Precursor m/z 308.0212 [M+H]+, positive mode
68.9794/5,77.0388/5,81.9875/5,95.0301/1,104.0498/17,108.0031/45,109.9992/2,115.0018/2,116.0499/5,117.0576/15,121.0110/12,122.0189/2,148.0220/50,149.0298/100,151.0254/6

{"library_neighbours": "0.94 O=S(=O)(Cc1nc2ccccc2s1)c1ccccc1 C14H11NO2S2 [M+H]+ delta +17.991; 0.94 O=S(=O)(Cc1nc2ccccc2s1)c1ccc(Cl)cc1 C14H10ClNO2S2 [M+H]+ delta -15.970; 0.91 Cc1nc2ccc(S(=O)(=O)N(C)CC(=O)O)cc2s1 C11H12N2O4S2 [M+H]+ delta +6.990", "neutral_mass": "307.0137", "formula": "C14H10FNO2S2", "precursor_ion": "C14H11FNO2S2+", "diagnostic_ions": "77.0388 = phenyl", "smiles": "O=S(=O)(Cc1nc2ccccc2s1)c1ccc(F)cc1", "name": "2-[(4-fluorobenzenesulfonyl)methyl]-1,3-benzothiazole", "instrument": "Bruker timsTOF Pro 2", "collision_energy": "60 eV", "ccs": "163.1"}
